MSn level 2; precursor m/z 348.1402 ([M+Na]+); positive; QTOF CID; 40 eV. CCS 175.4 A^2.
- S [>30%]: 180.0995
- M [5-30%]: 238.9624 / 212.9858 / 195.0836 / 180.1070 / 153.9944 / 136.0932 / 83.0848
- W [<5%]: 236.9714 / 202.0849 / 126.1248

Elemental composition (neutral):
C15H18F3N5
Fragment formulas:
180.0995 C8H13F3N+; 136.0932 C6H12F2N+; 83.0848 C6H11+
Groups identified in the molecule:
tertiary amine; benzene ring; piperidine; trifluoromethyl
Any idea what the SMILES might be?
c1cccc(-n2nnnc2C(C)N2CCCC(C(F)(F)F)C2)c1
What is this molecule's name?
1-[1-(1-phenyl-1H-1,2,3,4-tetrazol-5-yl)ethyl]-3-(trifluoromethyl)piperidine
